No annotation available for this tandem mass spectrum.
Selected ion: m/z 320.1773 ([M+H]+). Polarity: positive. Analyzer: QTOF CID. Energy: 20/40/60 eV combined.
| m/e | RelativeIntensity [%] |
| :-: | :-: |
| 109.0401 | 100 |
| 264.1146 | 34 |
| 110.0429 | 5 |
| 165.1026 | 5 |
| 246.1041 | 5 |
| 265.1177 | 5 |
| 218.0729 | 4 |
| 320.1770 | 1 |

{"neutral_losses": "C4H8 (butene) to 264.1146", "formula": "C17H22FN3O2", "smiles": "CCOc1ccc(F)cc1NC(=O)c1cc(C)n(C(C)(C)C)n1"}
